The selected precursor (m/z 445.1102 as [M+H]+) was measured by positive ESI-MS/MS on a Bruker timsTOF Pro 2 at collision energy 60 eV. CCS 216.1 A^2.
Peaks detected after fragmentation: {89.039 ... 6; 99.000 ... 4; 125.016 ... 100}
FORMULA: C21H21ClN4O3S
GROUPS: amide, carbamate, benzene ring, piperidine, thiophene, pyrazole, aryl chloride
SMILES: Cc1nn(Cc2ccc(Cl)cc2)c2sc(C(=O)N3CCC4(CC3)COC(=O)N4)cc12
